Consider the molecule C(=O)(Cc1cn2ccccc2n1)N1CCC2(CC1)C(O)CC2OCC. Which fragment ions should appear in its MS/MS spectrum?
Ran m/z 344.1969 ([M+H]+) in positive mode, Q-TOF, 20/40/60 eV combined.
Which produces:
78.034 4 C5H4N+
93.070 4 C7H9+
96.081 2 C6H10N+
105.045 17
122.097 9 C8H12N+
131.061 91 C8H7N2+
159.056 25 C9H7N2O+
177.066 5
186.149 12 C10H20NO2+
272.140 5 C15H18N3O2+
344.197 100 C19H26N3O3+
CCS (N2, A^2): 188.5
